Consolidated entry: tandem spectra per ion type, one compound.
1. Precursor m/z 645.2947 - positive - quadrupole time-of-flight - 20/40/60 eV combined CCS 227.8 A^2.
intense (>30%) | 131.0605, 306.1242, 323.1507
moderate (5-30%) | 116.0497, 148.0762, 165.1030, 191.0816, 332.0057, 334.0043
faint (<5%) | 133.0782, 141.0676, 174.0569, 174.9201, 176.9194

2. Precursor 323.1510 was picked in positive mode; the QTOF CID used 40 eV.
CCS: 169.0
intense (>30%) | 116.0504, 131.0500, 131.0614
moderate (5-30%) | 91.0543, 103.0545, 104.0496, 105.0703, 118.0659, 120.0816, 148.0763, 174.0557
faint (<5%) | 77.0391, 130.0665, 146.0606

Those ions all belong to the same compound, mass 322.1437 from 645.2947 as [2M+H]+, 322.1437 from 323.1510 as [M+H]+.
Q: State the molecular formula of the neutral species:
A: C18H18N4O2
Q: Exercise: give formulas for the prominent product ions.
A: from the [2M+H]+ precursor, 323.1507 C18H19N4O2+; 306.1242 C18H16N3O2+; 165.1030 C9H13N2O+; 148.0762 C9H10NO+; 131.0605 C8H7N2+
Q: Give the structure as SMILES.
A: N#Cc1ccc(CNC(=O)NCCc2cccc(C(N)=O)c2)cc1
